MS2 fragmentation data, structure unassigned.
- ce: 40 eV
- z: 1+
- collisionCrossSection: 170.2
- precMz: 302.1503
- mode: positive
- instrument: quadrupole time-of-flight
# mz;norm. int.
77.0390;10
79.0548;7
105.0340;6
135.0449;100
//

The [M+H]+ assignment implies a neutral mass of 302.1503 - 1.0073 = 301.1430 Da.
Within 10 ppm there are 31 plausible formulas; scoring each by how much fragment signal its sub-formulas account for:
C9H19N9OS -1.0 ppm, 100%
C16H19N3O3 +1.3 ppm, 100%
C13H20FN3O4 -2.5 ppm, 100%
Result: C16H19N3O3 (+1.3 ppm, RDBE 9). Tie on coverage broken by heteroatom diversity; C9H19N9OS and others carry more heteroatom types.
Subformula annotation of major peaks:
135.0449 C8H7O2+, loss of C8H13N3O
105.0340 C7H5O+, loss of C9H15N3O2
79.0548 C6H7+, loss of C10H13N3O3
77.0390 C6H5+, loss of C10H15N3O3; phenyl
Give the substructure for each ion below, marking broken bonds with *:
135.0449 *Cc1cccc2c1OCO2
Solution: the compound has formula C16H19N3O3 and SMILES Cn1nccc1C1OCCC1NCc1cccc2c1OCO2.
